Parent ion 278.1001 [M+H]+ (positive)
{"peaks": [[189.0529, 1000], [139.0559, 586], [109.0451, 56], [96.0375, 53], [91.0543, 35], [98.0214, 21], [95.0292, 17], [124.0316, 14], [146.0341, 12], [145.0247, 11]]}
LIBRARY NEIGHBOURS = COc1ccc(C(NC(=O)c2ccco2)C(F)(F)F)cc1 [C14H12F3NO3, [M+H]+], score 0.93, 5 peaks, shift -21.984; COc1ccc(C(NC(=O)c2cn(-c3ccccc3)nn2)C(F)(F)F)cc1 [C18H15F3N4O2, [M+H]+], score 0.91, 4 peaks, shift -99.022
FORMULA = C12H14F3NO3
DIAGNOSTIC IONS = 91.0543 = benzyl/tropylium
GROUPS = amide, alcohol, methoxy, benzene ring, trifluoromethyl
SMILES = COc1ccc(C(NC(=O)C(C)O)C(F)(F)F)cc1
INSTRUMENT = Bruker timsTOF Pro 2
COLLISION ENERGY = stepped 20/40/60 eV
CCS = 154.5
